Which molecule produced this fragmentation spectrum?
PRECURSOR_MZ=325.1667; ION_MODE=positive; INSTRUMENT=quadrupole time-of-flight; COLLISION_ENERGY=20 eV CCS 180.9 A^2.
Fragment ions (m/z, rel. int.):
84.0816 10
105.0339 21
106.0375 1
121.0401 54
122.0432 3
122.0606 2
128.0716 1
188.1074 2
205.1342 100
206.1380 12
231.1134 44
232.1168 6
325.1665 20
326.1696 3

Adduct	[M+H]+
Formula	C18H20N4O2
Smiles	O=C(NC1CCN(C(=O)Nc2cccnc2)CC1)c1ccccc1
